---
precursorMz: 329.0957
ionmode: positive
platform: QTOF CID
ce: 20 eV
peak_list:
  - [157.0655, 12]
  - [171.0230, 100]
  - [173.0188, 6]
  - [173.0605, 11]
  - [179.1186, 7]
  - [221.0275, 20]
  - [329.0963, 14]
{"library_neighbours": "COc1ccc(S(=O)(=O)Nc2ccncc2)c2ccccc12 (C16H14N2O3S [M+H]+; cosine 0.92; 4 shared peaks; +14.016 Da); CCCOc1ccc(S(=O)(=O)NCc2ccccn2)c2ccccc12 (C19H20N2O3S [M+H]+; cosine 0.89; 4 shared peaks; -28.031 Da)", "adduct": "[M+H]+", "neutral_mass": "328.0882", "candidate_formulas": "C17H16N2O3S (+0.8 ppm), C15H18FO5P (+2.5 ppm), C16H21ClO3S (-4.8 ppm), C8H21N6O2PS2 (-6.3 ppm), C14H20N2O3S2 (-9.5 ppm); 78 CHNOPSFCl formulas within 10 ppm", "formula": "C17H16N2O3S", "name": "4-methoxy-N-[(pyridin-2-yl)methyl]naphthalene-1-sulfonamide", "smiles": "COc1ccc(S(=O)(=O)NCc2ccccn2)c2ccccc12"}
